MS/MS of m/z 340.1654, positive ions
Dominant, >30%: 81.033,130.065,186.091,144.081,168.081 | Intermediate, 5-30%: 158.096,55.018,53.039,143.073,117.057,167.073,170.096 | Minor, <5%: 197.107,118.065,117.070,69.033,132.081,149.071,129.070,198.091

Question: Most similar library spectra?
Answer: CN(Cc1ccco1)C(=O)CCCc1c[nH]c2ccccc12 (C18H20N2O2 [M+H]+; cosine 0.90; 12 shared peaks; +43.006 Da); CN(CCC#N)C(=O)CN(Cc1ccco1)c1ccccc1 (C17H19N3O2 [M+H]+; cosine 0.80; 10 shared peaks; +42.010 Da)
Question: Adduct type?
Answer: [M+H]+
Question: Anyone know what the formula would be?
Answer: C19H21N3O3
Question: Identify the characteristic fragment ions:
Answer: 130.065 = indolylmethyl (quinolinium)
Question: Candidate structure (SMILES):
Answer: O=C(CCCc1c[nH]c2ccccc12)NCC(=O)NCc1ccco1
Question: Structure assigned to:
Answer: N-({[(furan-2-yl)methyl]carbamoyl}methyl)-4-(1H-indol-3-yl)butanamide
Question: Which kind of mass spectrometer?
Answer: Orbitrap ID-X
Question: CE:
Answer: 60% (normalized)
